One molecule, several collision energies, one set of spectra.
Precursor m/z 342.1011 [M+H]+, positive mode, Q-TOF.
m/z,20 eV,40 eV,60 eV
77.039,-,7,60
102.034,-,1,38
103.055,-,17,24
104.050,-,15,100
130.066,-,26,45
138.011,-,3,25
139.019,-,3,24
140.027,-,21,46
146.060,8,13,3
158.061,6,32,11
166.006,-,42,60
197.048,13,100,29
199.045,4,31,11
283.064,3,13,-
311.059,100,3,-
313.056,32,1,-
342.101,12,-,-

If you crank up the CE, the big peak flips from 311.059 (C17H12ClN2O2+) to 104.050 (C7H6N+).
Major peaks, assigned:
311.059 C17H12ClN2O2+, 283.064 C16H12ClN2O+, 197.048 C9H10ClN2O+, 166.006 C8H5ClNO+, 158.061 C10H8NO+, 146.060 C9H8NO+, 140.027 C7H7ClN+, 139.019 C10H3O+
Empirical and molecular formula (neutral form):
C18H16ClN3O2
Compound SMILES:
o1nc(-c2ccccc2)cc1CNc1ccc(C(=O)NC)c(Cl)c1
